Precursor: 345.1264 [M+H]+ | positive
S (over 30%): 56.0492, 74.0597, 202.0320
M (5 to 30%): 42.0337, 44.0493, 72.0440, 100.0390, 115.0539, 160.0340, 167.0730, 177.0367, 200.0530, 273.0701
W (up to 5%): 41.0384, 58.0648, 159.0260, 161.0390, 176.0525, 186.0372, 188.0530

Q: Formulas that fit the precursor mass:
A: C16H22F2N2S2 (-0.4 ppm), C18H20N2O3S (-1.0 ppm), C12H23Cl2FN4O2 (+2.7 ppm), C11H26ClN4O2PS (-3.3 ppm); 39 CHNOPSFCl formulas within 5 ppm
Q: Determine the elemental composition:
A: C18H20N2O3S
Q: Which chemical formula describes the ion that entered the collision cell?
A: C18H21N2O3S+
Q: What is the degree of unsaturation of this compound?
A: 10
Q: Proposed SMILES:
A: CN1C(=O)N(c2cccc(-c3cccs3)c2)C(=O)C1COC(C)C
Q: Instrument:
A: Orbitrap ID-X
Q: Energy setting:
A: NCE 60
